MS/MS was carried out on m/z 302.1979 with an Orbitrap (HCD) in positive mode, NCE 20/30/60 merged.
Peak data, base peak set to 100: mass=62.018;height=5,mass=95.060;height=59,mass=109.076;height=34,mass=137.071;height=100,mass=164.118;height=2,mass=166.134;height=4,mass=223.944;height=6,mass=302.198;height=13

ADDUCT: [M+H]+
FORMULA: C16H23N5O
SMILES: Cc1cc(C2CCN(C(=O)CCc3ccn(C)n3)CC2)n[nH]1
